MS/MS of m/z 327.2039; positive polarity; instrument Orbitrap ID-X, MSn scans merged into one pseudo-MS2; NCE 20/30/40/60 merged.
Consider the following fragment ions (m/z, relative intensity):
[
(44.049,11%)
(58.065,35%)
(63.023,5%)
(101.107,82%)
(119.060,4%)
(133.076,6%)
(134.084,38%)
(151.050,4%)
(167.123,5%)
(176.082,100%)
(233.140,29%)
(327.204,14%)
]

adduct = [M+Na]+
neutral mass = 304.2151
candidate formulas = C18H28N2O2 (-1.3 ppm), C13H29ClN6 (+1.5 ppm), C11H25FN8O (+3.8 ppm); 4 CHNOPSFCl formulas within 5 ppm
formula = C18H28N2O2
fragments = 134.084 C8H10N2+, 101.107 C5H13N2+, 58.065 C3H8N+, 44.049 C2H6N+
smiles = Cc1ccccc1C(C)(C)CNC(=O)NC1CCCOCC1
